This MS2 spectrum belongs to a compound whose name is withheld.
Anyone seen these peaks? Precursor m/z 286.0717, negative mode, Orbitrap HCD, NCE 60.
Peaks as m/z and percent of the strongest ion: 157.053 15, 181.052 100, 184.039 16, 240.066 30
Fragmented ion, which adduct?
[M+HCOO]-
State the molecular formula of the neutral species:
C14H11NO3
Classify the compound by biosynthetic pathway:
Alkaloids; Tryptophan alkaloids; Carbazole alkaloids
Write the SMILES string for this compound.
COC(=O)c1cc(O)c2[nH]c3ccccc3c2c1
State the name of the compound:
Clausine E
Which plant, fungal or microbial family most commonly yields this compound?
Rutaceae
